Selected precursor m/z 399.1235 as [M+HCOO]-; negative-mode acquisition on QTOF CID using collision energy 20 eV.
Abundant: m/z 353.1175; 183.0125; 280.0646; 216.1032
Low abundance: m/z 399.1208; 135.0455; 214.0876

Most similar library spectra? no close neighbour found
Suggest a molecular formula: C16H22N2O5S
Fragment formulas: 353.1175 C16H21N2O5S-, 280.0646 C13H14NO4S-, 183.0125 C8H7O3S-
Neutral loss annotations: CH2O2 (formic acid from the adduct) to 353.1175
Output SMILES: O1Cc2ccc(S(=O)(=O)N3CCCC(O)(CC(=O)NC)C3)cc2C1
What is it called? 2-[1-(1,3-dihydro-2-benzofuran-5-sulfonyl)-3-hydroxypiperidin-3-yl]-N-methylacetamide
